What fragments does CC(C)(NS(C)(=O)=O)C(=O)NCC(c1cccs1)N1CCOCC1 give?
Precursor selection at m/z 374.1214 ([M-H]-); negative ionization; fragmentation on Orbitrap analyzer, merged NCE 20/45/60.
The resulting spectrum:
- > 30 %: 374.1207 [C15H24N3O4S2-]; 101.0715 [C4H9N2O-]; 93.9963 [CH4NO2S-]
- 5–30 %: 296.1432 [C14H22N3O2S-]; 134.0276 [C4H8NO2S-]; 179.0489 [C5H11N2O3S-]
- ≤ 5 %: 78.9728 [HNO2S-]; 78.9854 [CH3O2S-]
